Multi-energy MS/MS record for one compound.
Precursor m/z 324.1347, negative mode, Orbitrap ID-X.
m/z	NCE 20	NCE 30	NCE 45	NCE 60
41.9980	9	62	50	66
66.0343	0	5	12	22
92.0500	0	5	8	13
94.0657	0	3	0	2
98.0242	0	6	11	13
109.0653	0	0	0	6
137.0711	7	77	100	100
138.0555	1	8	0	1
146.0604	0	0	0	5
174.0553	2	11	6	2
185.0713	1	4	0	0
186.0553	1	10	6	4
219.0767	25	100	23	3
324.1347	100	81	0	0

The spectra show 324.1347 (C18H18N3O3-) as the strongest signal at low energy, with 137.0711 (C7H9N2O-) taking its place at high energy.
Which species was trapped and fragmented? [M-H]-
Formula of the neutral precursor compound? C18H19N3O3
What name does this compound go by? 5-oxo-1-phenyl-N-(4,5,6,7-tetrahydro-2,1-benzoxazol-3-yl)pyrrolidine-3-carboxamide
Propose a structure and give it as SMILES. c1cccc(N2CC(C(=O)Nc3onc4c3CCCC4)CC2=O)c1
